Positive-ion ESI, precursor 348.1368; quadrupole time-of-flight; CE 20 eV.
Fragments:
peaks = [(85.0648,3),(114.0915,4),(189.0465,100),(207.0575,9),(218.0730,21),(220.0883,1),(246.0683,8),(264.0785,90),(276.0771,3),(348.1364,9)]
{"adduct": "[M+H]+", "formula": "C17H18FN3O4", "smiles": "O=C(O)CN(C(=O)c1ccn(-c2ccc(F)cc2)n1)C1CCOCC1", "name": "2-{1-[1-(4-fluorophenyl)-1H-pyrazol-3-yl]-N-(oxan-4-yl)formamido}acetic acid"}
